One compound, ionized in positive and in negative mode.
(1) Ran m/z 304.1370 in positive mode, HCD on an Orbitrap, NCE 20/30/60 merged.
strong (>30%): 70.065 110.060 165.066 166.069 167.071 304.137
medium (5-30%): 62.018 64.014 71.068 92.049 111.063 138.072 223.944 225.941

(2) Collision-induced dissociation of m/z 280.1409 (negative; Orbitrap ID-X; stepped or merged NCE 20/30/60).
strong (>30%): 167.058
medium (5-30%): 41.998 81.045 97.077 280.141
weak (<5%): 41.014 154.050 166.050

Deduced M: 281.1478 from 304.1370 as [M+Na]+; 281.1482 from 280.1409 as [M-H]-.
Q: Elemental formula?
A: C12H19N5O3
Q: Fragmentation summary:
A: from the [M+Na]+ precursor, 110.060 C6H8NO+, 92.049 C6H6N+, 70.065 C4H8N+
Q: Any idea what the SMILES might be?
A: CC(C)(C)n1nnc(C(=O)N2CCCCC2C(=O)O)n1
